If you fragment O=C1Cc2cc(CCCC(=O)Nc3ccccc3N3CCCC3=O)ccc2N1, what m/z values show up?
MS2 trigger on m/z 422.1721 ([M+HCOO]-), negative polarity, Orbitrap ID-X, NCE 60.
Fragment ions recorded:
over 30%: 157.0764 [C10H9N2-]
5 to 30%: 158.0605 [C10H8NO-] 155.0608 [C10H7N2-] 44.9977 200.0710 [C12H10NO2-] 175.0871 [C10H11N2O-] 131.0609 [C8H7N2-] 133.0401 [C7H5N2O-] 146.0605 [C9H8NO-] 117.0453 [C7H5N2-]
up to 5%: 173.0714 [C10H9N2O-] 145.0526 [C9H7NO-]
